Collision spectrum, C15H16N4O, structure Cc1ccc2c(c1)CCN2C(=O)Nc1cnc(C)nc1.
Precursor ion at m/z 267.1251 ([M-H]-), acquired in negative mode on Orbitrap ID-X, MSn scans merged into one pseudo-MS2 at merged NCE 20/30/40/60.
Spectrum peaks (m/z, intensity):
114.035 (41, C8H4N-), 115.043 (53, C8H5N-), 129.059 (68, C9H7N-), 130.066 (999, C9H8N-), 132.082 (359, C9H10N-), 267.125 (64, C15H15N4O-)
